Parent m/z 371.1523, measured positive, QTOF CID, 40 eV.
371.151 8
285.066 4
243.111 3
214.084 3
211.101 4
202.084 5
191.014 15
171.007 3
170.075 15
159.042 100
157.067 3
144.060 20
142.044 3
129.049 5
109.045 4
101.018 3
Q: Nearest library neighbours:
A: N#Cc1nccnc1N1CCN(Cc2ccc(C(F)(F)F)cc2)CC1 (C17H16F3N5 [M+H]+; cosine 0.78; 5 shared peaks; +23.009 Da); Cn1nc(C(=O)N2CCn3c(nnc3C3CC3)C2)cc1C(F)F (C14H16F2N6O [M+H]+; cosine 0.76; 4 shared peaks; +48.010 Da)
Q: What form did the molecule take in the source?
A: [M+H]+
Q: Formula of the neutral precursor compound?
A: C17H21F3N4S
Q: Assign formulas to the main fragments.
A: 170.075 C7H12N3S+, 159.042 C8H6F3+, 144.060 C5H10N3S+
Q: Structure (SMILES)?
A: CC(C)c1nsc(N2CCN(Cc3ccc(C(F)(F)F)cc3)CC2)n1
